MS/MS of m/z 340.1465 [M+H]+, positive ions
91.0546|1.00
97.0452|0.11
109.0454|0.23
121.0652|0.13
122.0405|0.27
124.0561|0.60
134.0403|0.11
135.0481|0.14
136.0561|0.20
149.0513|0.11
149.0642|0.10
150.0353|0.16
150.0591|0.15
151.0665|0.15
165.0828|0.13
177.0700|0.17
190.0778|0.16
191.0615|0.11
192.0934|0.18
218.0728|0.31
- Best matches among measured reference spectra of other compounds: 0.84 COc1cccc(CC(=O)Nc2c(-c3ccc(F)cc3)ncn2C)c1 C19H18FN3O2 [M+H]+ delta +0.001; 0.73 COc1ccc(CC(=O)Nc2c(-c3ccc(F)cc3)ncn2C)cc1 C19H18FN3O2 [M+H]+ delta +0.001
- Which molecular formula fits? C19H18FN3O2
- Write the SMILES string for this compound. n1cn(C)c(NC(=O)Cc2ccccc2OC)c1-c1ccc(F)cc1
- Instrument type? Bruker timsTOF Pro 2
- CE: 60 eV
- CCS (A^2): 175.5
